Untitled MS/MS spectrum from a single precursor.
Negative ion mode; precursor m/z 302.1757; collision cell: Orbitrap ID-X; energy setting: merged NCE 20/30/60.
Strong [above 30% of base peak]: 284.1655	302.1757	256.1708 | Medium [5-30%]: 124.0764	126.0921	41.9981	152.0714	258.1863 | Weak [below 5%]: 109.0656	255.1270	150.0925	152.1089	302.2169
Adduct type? [M-H]-
Suggest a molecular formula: C18H25NO3
Structure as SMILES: N(C(=O)C1CCCCC1C(=O)O)C(C)CCc1ccccc1
Identify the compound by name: 2-[(4-phenylbutan-2-yl)carbamoyl]cyclohexanecarboxylic acid
